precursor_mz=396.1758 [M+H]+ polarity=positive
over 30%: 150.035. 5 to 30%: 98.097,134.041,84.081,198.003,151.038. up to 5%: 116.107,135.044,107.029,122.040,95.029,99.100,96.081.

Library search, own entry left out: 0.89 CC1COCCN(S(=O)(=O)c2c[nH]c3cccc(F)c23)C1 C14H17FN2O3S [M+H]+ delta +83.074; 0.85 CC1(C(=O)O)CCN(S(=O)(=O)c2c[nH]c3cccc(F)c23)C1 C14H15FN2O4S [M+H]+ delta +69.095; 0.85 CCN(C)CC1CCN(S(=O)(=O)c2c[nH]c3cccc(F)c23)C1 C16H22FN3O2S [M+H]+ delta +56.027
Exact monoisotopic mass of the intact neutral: 395.1679
Proposed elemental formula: C19H26FN3O3S
Can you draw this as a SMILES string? O=S(=O)(c1c[nH]c2cccc(F)c12)N1CCC(OCCN2CCCC2)CC1
State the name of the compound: 4-fluoro-3-({4-[2-(pyrrolidin-1-yl)ethoxy]piperidin-1-yl}sulfonyl)-1H-indole
Instrument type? Bruker timsTOF Pro 2
CE: 60 eV
CCS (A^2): 185.9
